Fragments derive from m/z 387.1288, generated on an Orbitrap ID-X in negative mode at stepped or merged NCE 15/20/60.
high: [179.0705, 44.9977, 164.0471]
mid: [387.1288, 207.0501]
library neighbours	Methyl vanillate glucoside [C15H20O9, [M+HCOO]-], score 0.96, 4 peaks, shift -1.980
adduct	[M+HCOO]-
candidate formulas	C16H21F2N2O2P (-0.8 ppm), C16H22O8 (-2.5 ppm), C12H27ClN4OS2 (-2.6 ppm); 35 CHNOPSFCl formulas within 5 ppm
formula	C16H22O8
class	Organic oxygen compounds / Organooxygen compounds
groups	ketone; alcohol; methoxy; glycoside; benzene ring
smiles	CCC(=O)c1ccc(OC2OC(CO)C(O)C(O)C2O)c(OC)c1
name	Praeroside
